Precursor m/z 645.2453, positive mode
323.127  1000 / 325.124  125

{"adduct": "[2M+H]+", "formula": "C15H19ClN4O2", "instrument": "Bruker timsTOF Pro 2", "collision_energy": "20 eV", "ccs": "249.2"}
